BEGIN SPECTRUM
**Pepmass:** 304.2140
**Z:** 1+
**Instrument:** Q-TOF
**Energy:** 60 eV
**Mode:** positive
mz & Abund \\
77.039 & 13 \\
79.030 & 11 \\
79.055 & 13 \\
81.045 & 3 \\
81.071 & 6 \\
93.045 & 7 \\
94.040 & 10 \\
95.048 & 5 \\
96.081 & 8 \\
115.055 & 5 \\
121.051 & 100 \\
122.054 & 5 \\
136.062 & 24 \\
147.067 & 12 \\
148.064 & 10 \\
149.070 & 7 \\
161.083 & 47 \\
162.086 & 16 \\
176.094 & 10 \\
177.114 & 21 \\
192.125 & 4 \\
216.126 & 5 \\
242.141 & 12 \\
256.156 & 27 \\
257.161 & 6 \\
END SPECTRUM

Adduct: [M+H]+
Formula: C16H25N5O
Smiles: COC1(CNc2ccc3nnc(C(C)(C)C)n3n2)CCCC1
